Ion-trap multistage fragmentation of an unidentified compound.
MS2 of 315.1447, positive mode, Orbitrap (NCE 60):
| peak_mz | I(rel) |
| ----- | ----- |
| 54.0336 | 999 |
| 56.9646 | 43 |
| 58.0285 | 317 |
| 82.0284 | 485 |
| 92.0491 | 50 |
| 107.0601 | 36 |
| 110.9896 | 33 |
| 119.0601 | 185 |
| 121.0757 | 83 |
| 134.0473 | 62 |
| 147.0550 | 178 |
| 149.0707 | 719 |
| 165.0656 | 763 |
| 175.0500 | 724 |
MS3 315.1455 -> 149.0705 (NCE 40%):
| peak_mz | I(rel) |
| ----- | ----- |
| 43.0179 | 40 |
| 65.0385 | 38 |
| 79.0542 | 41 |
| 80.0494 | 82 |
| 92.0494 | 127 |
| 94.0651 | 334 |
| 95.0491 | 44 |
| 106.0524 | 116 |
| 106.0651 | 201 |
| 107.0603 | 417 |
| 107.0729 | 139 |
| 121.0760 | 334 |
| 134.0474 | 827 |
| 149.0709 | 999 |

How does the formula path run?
C16H19N4O3+ -(C8H10N2O2)-> C8H9N2O+
Identify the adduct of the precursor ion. [M+H]+. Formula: C16H18N4O3. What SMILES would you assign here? CCc1nocc1CN(C)C(=O)c1ccc2[nH]c(=O)n(C)c2c1.
